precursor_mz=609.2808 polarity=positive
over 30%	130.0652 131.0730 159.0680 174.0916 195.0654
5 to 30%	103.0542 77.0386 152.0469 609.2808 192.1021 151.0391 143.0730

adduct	[M+H]+
neutral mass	608.2734
formula	C33H40N2O9
precursor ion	C33H41N2O9+
fragments	195.0654 C10H11O4+; 174.0916 C11H12NO+; 159.0680 C10H9NO+; 131.0730 C9H9N+; 130.0652 C9H8N+
diagnostic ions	130.0652 = indolylmethyl (quinolinium), 77.0386 = phenyl
groups	ester, methoxy, tertiary amine, benzene ring, indole, piperidine
smiles	COC(=O)C1C2CC3c4[nH]c5cc(OC)ccc5c4CCN3CC2CC(OC(=O)c2cc(OC)c(OC)c(OC)c2)C1OC
name	reserpine
instrument	Orbitrap ID-X, MSn scans merged into one pseudo-MS2
collision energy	NCE 20/40/45/60 merged
